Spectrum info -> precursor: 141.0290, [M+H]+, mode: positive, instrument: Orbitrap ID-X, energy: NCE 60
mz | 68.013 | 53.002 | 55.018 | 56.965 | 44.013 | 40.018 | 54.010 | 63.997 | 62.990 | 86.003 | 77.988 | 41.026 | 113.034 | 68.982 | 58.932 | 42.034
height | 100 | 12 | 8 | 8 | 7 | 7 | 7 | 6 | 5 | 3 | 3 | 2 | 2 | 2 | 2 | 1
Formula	C5H4N2O3
Smiles	O=C(O)c1n[nH]ccc1=O
